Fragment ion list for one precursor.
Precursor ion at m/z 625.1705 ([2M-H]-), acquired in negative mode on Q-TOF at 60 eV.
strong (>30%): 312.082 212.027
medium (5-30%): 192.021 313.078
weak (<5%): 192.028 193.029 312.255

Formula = C15H17ClFNO3
Smiles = CC(C)(CNC(=O)C1CC1c1c(F)cccc1Cl)C(=O)O
